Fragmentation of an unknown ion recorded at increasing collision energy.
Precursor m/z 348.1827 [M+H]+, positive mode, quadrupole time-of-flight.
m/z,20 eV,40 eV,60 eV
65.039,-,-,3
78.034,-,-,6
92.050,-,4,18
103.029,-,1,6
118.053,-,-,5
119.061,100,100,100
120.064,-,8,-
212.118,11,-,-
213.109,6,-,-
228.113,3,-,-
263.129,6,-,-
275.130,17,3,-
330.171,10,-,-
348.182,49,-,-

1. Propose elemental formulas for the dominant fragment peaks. 275.130 C17H15N4+; 212.118 C13H14N3+; 119.061 C7H7N2+; 92.050 C6H6N+
2. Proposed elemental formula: C20H21N5O
3. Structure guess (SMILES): Cn1cc(CNC2CCOC2c2nccn2-c2ccccc2)cc1C#N
